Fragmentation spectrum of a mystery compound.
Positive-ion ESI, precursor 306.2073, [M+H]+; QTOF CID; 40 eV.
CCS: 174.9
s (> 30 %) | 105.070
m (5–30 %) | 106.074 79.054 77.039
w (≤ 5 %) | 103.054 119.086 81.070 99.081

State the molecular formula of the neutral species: C18H27NO3
Structure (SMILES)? Cc1ccccc1CN(C)C(=O)C(C)OCC1CCCCO1
Proper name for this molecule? N-methyl-N-[(2-methylphenyl)methyl]-2-[(oxan-2-yl)methoxy]propanamide
